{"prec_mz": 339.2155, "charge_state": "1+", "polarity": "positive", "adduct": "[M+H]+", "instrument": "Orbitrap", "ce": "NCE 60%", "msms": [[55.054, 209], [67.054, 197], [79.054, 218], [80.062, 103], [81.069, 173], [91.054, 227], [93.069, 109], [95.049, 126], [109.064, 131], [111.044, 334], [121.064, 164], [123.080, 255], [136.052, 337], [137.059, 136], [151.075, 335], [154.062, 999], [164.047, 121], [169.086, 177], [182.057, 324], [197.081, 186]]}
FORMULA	C19H30O5
GROUPS	ketone; alcohol; methoxy; long alkyl chain
NAME	idebenone
SMILES	COC1=C(OC)C(=O)C(CCCCCCCCCCO)=C(C)C1=O
